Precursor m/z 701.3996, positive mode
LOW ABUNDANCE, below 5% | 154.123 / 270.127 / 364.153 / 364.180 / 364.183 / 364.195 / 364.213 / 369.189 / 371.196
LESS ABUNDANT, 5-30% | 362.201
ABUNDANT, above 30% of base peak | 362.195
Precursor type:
[2M+Na]+
If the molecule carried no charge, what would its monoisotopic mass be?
339.2059
Neutral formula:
C19H25N5O
Formula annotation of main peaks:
362.195 C19H25N5NaO+; 154.123 C9H16NO+
Annotated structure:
N(C(=O)C1(C)CC2CCC1C2)C1CN(c2nccn3nc(C)cc23)C1
Name:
2-methyl-N-(1-{2-methylpyrazolo[1,5-a]pyrazin-4-yl}azetidin-3-yl)bicyclo[2.2.1]heptane-2-carboxamide
MS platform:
Bruker timsTOF Pro 2
Which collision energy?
40 eV
Collision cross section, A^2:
252.8
